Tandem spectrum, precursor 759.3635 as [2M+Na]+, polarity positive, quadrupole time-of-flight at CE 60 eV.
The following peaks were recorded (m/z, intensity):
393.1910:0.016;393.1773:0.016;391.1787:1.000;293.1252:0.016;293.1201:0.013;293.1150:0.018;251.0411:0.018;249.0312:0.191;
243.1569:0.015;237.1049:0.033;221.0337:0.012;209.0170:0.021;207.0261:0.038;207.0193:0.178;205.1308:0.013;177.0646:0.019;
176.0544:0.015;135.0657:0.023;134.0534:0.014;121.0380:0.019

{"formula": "C17H28N4O3S", "smiles": "N(CC)(CC)C1CCN(C(=O)CSC(C)C(=O)Nc2cc(C)on2)C1"}
